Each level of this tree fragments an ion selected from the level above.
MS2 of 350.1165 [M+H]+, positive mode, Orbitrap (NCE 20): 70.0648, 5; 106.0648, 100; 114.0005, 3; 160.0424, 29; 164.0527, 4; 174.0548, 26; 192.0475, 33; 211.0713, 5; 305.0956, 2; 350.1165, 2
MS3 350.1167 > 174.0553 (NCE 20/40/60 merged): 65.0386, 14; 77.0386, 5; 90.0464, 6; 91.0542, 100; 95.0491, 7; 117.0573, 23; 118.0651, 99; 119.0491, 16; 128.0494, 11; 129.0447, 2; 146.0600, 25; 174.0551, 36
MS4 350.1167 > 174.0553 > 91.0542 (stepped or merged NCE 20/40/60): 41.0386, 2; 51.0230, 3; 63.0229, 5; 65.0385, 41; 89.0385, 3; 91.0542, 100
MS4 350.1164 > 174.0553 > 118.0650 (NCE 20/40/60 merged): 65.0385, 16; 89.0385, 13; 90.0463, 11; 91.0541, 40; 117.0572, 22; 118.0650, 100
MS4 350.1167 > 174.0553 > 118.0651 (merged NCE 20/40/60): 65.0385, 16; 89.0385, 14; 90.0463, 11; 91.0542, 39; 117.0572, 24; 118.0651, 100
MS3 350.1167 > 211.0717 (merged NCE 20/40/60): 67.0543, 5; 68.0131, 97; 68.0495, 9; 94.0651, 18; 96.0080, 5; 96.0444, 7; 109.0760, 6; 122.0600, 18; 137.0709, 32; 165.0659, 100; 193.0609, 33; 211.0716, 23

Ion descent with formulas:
C16H20N3O4S+ -(C6H12N2O2S)-> C10H8NO2+ -(C3HNO2)-> C7H7+
C16H20N3O4S+ -(C6H12N2O2S)-> C10H8NO2+ -(C2O2)-> C8H8N+
C16H20N3O4S+ -(C6H12N2O2S)-> C10H8NO2+ -(C2O2)-> C8H8N+
C16H20N3O4S+ -(C7H9NS)-> C9H11N2O4+
Which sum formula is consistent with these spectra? C16H19N3O4S. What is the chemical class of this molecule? Lactams / Beta lactams. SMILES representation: CC1(C)SC2C(NC(=O)C(N)c3ccccc3)C(=O)N2C1C(=O)O. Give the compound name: Ampicillin. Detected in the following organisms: Streptomyces niveus, Streptomyces koyangensis, Streptomyces hygroscopicus and others.
